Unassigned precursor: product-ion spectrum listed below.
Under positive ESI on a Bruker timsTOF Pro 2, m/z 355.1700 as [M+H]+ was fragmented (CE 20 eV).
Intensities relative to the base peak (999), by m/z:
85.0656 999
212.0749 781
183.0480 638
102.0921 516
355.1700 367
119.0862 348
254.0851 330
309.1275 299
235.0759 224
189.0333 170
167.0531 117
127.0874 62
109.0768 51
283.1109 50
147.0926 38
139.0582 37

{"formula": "C17H26N2O4S", "groups": "amide; sulfonamide; benzene ring", "smiles": "CCOC1CC1NC(=O)CCNS(=O)(=O)c1c(C)cc(C)cc1C"}
